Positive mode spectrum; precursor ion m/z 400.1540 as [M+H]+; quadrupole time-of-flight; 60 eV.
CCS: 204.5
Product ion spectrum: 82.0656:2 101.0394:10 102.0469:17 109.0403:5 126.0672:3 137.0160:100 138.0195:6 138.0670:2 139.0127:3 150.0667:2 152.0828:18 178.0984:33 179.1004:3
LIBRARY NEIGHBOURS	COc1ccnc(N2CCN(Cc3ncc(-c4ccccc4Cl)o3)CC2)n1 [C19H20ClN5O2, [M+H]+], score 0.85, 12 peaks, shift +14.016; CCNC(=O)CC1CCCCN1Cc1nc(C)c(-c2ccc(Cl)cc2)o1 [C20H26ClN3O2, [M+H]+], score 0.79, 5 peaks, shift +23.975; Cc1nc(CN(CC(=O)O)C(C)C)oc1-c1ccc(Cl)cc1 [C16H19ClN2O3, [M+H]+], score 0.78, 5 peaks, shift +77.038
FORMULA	C20H22ClN5O2
NAME	2-(4-{[5-(4-chlorophenyl)-4-methyl-1,3-oxazol-2-yl]methyl}piperazin-1-yl)-4-methoxypyrimidine
SMILES	c1(CN2CCN(c3nccc(OC)n3)CC2)nc(C)c(-c2ccc(Cl)cc2)o1
